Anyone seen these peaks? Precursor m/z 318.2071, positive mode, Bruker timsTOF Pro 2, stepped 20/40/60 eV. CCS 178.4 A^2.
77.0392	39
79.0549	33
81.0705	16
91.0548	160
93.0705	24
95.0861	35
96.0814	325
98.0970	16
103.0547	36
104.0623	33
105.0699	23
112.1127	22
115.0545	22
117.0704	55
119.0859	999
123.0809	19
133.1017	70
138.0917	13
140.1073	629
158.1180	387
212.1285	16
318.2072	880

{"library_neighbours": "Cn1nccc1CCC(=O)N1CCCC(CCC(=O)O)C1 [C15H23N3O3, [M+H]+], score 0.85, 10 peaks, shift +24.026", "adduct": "[M+H]+", "formula": "C19H27NO3", "diagnostic_ions": "91.0548 = benzyl/tropylium, 77.0392 = phenyl", "smiles": "Cc1ccc(CCC(=O)N2CCCC(CC(=O)O)CC2)c(C)c1"}
